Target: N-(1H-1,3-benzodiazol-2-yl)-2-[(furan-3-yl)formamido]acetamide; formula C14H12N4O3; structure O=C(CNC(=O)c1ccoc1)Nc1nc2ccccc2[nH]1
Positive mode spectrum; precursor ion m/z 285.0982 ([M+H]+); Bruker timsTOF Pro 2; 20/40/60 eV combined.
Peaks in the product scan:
134.0719; 100
95.0130; 32
146.0717; 7
92.0499; 6
285.0988; 4
124.0397; 3
CCS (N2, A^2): 166.4
